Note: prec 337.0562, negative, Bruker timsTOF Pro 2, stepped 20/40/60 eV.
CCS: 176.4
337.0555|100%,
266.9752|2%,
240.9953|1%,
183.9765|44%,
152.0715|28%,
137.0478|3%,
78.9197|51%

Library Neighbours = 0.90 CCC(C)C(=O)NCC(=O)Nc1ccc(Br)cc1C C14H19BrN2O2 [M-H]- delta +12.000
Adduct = [M-H]-
Formula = C15H19BrN2O2
Fragments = 183.9765 C7H7BrN-, 152.0715 C8H10NO2-, 78.9197 Br-
Smiles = C=CC(C)(C)C(=O)NCC(=O)Nc1ccc(Br)cc1C
